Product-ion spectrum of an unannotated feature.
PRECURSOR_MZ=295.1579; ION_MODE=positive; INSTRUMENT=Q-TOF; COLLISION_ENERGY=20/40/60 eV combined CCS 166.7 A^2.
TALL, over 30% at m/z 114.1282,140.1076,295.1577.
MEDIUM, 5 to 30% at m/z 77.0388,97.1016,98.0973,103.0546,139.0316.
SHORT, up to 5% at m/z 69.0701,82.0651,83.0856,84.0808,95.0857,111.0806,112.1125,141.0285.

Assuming [M+H]+, what neutral mass results? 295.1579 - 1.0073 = 294.1506 Da.
Taking C16H23ClN2O from the 21 candidates at 10 ppm (+2.5 ppm error, RDBE 6).
Assigned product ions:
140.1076 C8H14NO+, loss of C8H10ClN
114.1282 C7H16N+, loss of C9H8ClNO
103.0546 C8H7+, loss of C8H17ClN2O
98.0973 C6H12N+, loss of C10H12ClNO
97.1016 C7H13+, loss of C9H11ClN2O
Fragment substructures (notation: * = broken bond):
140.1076 *C(=O)N1CCC(C)C(C)C1
114.1282 *N1CCC(C)C(C)C1
103.0546 *CCc1cccc(*)c1
97.1016 *CCC(C)C(C)C*
Conclusion: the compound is CC1CCN(C(=O)NCCc2cccc(Cl)c2)CC1C, formula C16H23ClN2O.
